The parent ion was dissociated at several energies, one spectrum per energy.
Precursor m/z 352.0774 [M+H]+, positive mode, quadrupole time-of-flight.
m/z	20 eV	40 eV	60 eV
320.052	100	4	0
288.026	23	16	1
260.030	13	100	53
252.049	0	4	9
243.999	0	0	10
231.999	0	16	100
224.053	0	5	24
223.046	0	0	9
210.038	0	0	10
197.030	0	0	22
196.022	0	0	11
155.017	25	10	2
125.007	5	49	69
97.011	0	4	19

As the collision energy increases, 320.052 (C16H15ClNO2S+) gives way to 231.999 (C12H7ClNS+) as the dominant ion.
Question: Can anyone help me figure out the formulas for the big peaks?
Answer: 320.052 C16H15ClNO2S+, 288.026 C15H11ClNOS+, 260.030 C14H11ClNS+, 243.999 C13H7ClNS+, 231.999 C12H7ClNS+, 224.053 C14H10NS+, 155.017 C7H7O2S+, 125.007 C6H5OS+
Question: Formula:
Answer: C17H18ClNO3S
Question: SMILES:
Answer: COCc1ccsc1C(=O)N1CCCc2c(Cl)ccc(OC)c21
